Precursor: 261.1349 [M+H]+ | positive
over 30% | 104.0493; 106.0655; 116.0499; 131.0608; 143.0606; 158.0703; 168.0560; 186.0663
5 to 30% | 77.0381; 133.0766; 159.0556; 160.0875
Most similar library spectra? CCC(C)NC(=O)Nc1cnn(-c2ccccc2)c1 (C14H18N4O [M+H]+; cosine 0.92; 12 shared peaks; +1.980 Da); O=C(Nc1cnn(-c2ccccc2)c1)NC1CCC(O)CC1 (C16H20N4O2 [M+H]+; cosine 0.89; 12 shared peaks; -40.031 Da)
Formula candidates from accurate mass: C13H16N4O2 (+1.1 ppm), C8H19F3N4S (-2.4 ppm), C8H17ClN8 (+4.4 ppm), C12H21ClN2O2 (-5.9 ppm), C12H20O6 (+6.3 ppm); 11 CHNOPSFCl formulas within 10 ppm
Anyone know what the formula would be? C13H16N4O2
Formula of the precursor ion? C13H17N4O2+
Major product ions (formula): 186.0663 C10H8N3O+, 168.0560 C10H6N3+, 160.0875 C9H10N3+, 158.0703 C9H8N3+, 143.0606 C9H7N2+, 77.0381 C6H5+
Resolved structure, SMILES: O=C(NCCCO)Nc1cnn(-c2ccccc2)c1
Which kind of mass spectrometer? Bruker timsTOF Pro 2
Collision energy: 40 eV
Collision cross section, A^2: 165.0
